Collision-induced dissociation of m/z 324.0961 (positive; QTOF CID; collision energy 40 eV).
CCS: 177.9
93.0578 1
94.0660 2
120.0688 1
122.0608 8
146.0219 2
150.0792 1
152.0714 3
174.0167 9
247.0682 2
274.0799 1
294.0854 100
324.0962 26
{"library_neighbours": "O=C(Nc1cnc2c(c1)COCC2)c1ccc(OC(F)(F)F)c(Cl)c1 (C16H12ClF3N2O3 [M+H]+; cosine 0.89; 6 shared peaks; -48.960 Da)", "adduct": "[M+H]+", "formula": "C15H12F3N3O2", "fragments": "294.0854 C14H11F3N3O+, 174.0167 C7H3F3NO+", "groups": "amide; pyridine; trifluoromethyl", "smiles": "c12cc(NC(=O)c3ccc(C(F)(F)F)nc3)cnc1CCOC2"}
